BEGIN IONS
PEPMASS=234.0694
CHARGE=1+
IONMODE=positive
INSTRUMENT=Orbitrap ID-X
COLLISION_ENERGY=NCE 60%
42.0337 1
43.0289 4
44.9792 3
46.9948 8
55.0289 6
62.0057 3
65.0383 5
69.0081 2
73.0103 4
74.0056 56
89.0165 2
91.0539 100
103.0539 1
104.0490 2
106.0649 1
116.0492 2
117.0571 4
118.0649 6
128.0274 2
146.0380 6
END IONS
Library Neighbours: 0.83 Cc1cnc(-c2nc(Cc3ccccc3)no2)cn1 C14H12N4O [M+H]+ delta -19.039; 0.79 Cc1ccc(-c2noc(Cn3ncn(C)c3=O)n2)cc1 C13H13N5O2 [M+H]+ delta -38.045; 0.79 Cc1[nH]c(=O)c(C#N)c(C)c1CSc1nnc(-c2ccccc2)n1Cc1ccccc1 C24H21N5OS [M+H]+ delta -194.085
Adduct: [M+H]+
Formula: C11H11N3OS
Diagnostic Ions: 91.0539 = benzyl/tropylium
Name: 6-Benzyl-3-(methylsulfanyl)-1,2,4-triazin-5(2H)-one
Smiles: CSc1nc(=O)c(Cc2ccccc2)n[nH]1
